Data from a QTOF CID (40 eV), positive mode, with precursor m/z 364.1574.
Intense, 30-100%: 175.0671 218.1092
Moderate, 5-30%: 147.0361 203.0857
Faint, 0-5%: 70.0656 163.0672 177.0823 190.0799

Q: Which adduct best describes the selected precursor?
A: [M+H]+
Q: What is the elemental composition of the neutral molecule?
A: C20H18FN5O
Q: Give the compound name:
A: 2-fluoro-6-{4-[(4-oxo-3,4-dihydroquinazolin-2-yl)methyl]piperazin-1-yl}benzonitrile
Q: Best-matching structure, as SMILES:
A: N#Cc1c(F)cccc1N1CCN(Cc2nc3ccccc3c(=O)[nH]2)CC1
